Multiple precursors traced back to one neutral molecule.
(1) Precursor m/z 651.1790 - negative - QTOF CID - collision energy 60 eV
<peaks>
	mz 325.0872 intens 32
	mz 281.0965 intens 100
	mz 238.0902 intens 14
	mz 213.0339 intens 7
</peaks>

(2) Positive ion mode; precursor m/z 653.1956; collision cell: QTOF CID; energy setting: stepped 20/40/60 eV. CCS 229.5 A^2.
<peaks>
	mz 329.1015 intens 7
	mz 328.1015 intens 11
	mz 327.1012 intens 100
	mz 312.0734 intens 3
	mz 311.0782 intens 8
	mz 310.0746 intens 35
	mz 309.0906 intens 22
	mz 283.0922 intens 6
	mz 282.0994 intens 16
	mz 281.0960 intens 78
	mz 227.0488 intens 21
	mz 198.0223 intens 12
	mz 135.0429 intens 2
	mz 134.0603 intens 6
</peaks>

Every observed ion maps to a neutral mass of 326.0931 from 651.1790 as [2M-H]-, 326.0942 from 653.1956 as [2M+H]+.
{"formula": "C14H18N2O5S", "fragments": "from the [2M-H]- precursor, 281.0965 C13H17N2O3S-; 238.0902 C12H16NO2S-; 213.0339 C8H9N2O3S-", "smiles": "Cc1ccc(S(=O)(=O)N2CCCC(C(=O)O)C2)cc1C(N)=O"}
